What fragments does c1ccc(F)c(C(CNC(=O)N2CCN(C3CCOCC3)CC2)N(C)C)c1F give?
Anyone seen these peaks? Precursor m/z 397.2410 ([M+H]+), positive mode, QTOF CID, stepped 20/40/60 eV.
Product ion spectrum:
	227.1001 (1000)
	171.1498 (484)
	397.2418 (370)
	182.0418 (307)
	352.1839 (288)
	164.0312 (191)
	139.0359 (137)
	99.0923 (55)
	197.1292 (54)
	153.1028 (50)
	87.0924 (48)
	119.0299 (32)
